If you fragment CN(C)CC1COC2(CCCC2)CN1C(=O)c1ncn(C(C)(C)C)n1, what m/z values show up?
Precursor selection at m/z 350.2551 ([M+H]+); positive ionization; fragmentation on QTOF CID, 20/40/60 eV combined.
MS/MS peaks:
mz	350.256	305.198	249.135	151.062	139.062	121.052	96.020	95.036
relative abundance	756	839	1000	61	65	48	133	68
ion	C18H32N5O2+	C16H25N4O2+	C12H17N4O2+	C6H7N4O+	-	C5H5N4+	C3H2N3O+	C3H3N4+
